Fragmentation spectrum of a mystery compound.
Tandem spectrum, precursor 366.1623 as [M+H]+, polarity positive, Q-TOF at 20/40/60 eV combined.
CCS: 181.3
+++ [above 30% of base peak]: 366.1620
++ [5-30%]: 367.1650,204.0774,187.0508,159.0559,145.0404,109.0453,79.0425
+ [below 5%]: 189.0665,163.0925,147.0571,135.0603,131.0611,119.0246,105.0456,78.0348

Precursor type [M+H]+; M(neutral) = 366.1623 - 1.0073 = 365.1550 Da.
Note: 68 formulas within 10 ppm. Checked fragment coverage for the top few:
C18H21F2N3O3 -0.2 ppm, 85%
C16H23F4N3S +0.4 ppm, 81%
C14H20FN9S +1.0 ppm, 83%
C21H20FN3O2 +2.9 ppm, 85%
C16H21ClFN7 +5.3 ppm, 85%
Fragment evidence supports C21H20FN3O2 and C18H21F2N3O3 equally; accepted formula C21H20FN3O2 at +2.9 ppm with RDBE 13.
Assign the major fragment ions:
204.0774 C10H10N3O2+, loss of C11H11F
187.0508 C10H7N2O2+, loss of C11H14FN
163.0925 C11H12F+, loss of C10H9N3O2
135.0603 C9H8F+, loss of C12H13N3O2
109.0453 C7H6F+, loss of C14H15N3O2; fluorobenzyl
Taken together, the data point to Cc1onc(-c2cccnc2)c1C(=O)NCC1(Cc2ccc(F)cc2)CC1 (C21H20FN3O2).
